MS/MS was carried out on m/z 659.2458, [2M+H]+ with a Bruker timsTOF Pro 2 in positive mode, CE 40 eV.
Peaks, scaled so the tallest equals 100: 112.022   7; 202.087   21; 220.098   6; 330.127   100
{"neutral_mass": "329.1198", "formula": "C17H19N3O2S", "fragments": "330.127 C17H20N3O2S+, 202.087 C12H12NO2+, 112.022 C5H6NS+", "smiles": "Cc1csc(CNC(=O)c2cccc(CN3CCCC3=O)c2)n1"}
